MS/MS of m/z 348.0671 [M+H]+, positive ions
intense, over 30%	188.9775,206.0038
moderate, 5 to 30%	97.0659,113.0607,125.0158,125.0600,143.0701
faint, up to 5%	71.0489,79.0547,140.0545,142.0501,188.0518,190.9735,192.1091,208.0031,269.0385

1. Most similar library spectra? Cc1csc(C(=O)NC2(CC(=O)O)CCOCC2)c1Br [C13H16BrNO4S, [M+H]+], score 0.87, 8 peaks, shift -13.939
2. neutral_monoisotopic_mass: 347.0594
3. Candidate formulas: C14H18ClNO5S (+1.2 ppm), C18H15F2NS2 (-4.5 ppm), C10H22NO6PS2 (-8.0 ppm); 102 CHNOPSFCl formulas within 10 ppm
4. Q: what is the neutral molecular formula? C14H18ClNO5S
5. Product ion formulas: 206.0038 C7H9ClNO2S+; 188.9775 C7H6ClO2S+; 125.0600 C7H9O2+
6. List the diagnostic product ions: 125.0158 = chlorobenzyl
7. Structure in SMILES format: Cc1ccc(S(=O)(=O)NC2(CC(=O)O)CCOCC2)c(Cl)c1
8. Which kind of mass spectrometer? Bruker timsTOF Pro 2
9. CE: 20 eV
10. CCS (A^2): 179.5
